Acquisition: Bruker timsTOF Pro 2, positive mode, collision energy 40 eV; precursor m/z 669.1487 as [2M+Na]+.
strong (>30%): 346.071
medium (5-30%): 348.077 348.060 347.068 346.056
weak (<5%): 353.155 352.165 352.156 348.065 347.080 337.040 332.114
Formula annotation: C13H16F3NO3S
Parent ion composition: C26H32F6N2NaO6S2+
